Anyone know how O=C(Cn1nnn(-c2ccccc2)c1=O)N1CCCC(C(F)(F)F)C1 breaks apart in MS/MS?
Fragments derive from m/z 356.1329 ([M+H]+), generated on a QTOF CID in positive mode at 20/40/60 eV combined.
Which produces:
237.085(100)
356.134(56) [C15H17F3N5O2+]
154.084(35) [C6H11F3N+]
152.069(19) [C6H9F3N+]
180.064(19) [C7H9F3NO+]
147.056(18)
166.085(13) [C7H11F3N+]
119.061(6)
117.052(4) [C6H7F2+]
97.045(3)
119.037(3)
120.045(3)
